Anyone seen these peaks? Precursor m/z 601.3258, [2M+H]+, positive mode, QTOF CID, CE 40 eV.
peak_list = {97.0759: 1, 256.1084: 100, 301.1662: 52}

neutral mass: 300.1586
formula: C16H20N4O2
smiles: Cc1ccc(C(=O)N(C)C)cc1NC(=O)c1cnn(C)c1C
